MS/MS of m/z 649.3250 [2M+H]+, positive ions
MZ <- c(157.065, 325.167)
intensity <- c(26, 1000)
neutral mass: 324.1586
formula: C18H20N4O2
precursor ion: C36H41N8O4+
smiles: O=C(c1ccc2c(c1)CCC=C2)N1CCCCC1c1nc(=O)[nH][nH]1
name: 5-[1-(7,8-dihydronaphthalene-2-carbonyl)piperidin-2-yl]-2,3-dihydro-1H-1,2,4-triazol-3-one
instrument: Bruker timsTOF Pro 2
collision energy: 20 eV
ccs: 253.1
